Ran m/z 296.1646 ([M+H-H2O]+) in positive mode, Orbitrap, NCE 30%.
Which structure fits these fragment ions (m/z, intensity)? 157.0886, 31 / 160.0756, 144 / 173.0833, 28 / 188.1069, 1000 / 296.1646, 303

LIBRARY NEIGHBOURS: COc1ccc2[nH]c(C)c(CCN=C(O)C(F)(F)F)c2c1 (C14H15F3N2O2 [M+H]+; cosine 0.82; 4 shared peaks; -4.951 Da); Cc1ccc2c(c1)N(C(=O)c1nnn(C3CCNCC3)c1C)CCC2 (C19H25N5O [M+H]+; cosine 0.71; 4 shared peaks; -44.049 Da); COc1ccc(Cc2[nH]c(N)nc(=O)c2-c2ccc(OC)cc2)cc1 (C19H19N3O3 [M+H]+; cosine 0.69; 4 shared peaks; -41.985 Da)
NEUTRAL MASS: 313.1678
FORMULA: C19H23NO3
PRECURSOR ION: C19H22NO2+
SMILES: O(C)c1ccc(C(O)(c2ccc(OC)cc2)C2CCCN2)cc1
